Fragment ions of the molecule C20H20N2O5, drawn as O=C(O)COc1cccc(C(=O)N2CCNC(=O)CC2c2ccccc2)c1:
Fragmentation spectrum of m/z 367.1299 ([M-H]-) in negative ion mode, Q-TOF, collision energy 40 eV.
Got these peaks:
strong (>30%): 309.126
medium (5-30%): 136.040 162.055
weak (<5%): 146.061 162.020 172.076 224.073
